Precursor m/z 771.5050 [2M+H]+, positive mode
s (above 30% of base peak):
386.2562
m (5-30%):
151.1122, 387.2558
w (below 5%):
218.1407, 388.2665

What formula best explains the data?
C21H31N5O2
Major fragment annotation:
386.2562 C21H32N5O2+, 151.1122 C10H15O+
Common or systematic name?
N-{1-[1-(1-cyclohexylcyclopropanecarbonyl)piperidin-4-yl]cyclopropyl}-1H-1,2,3-triazole-4-carboxamide
Which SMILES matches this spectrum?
O=C(NC1(C2CCN(C(=O)C3(C4CCCCC4)CC3)CC2)CC1)c1c[nH]nn1
Which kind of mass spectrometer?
Bruker timsTOF Pro 2
CE:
40 eV
CCS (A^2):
269.5
